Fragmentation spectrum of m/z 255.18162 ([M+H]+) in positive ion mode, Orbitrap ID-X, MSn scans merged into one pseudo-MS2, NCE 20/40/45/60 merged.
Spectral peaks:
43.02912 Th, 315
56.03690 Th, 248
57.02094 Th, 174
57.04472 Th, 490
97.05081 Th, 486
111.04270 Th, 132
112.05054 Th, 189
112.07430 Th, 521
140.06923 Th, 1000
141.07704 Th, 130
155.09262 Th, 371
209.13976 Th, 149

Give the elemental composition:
C12H22N4O2
Which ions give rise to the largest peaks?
209.13976 C10H17N4O+, 155.09262 C6H11N4O+, 141.07704 C5H9N4O+, 140.06923 C5H8N4O+, 112.07430 C4H8N4+, 57.02094 C2H3NO+
What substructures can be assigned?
alcohol, methoxy, pyrimidine
Proposed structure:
CCCCC(CO)Nc1nc(NC)ncc1OC
Molecule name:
Interferon receptor agonist
